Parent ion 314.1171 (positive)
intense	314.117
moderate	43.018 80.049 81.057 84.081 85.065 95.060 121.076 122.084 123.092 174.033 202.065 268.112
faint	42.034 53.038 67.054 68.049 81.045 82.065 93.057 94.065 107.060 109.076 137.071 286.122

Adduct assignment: [M+H]+
Which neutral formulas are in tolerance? C13H19N3O4S (+0.6 ppm), C16H16ClN5 (+1.3 ppm), C14H20FN3S2 (+5.0 ppm); 23 CHNOPSFCl formulas within 5 ppm
Which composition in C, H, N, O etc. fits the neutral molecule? C13H19N3O4S
Determine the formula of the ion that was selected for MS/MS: C13H20N3O4S+
Annotated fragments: 84.081 C5H10N+; 80.049 C5H6N+; 43.018 C2H3O+
Candidate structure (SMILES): Cn1nc(C2CC2)cc1S(=O)(=O)N1CCCC1(C)C(=O)O
Which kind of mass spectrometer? Orbitrap ID-X
Which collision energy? stepped or merged NCE 15/20/60
